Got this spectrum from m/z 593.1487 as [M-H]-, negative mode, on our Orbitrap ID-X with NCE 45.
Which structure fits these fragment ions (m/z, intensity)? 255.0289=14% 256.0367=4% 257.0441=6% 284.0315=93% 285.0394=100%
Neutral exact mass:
594.1585
Parent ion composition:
C27H29O15-
Assigned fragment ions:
285.0394 C15H9O6-, 284.0315 C15H8O6-, 255.0289 C14H7O5-
Can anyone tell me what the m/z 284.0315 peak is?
C15H8O6-
How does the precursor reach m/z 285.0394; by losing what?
C12H20O9
Candidate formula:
C27H30O15
Compute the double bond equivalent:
13
Into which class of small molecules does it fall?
Phenylpropanoids and polyketides > Flavonoids > Flavonoid glycosides
Predicted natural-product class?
Shikimates and Phenylpropanoids; Flavonoids; Flavonols
What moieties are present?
phenol, alcohol, glycoside, benzene ring
What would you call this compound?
Nicotiflorin
Suggested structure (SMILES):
OC1C(O)C(C)OC(OCC2OC(Oc3c(-c4ccc(O)cc4)oc4cc(O)cc(O)c4c3=O)C(O)C(O)C2O)C1O
Natural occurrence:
Ginkgo biloba, Camellia sinensis, Prunus avium, Morinda morindoides and 134 more
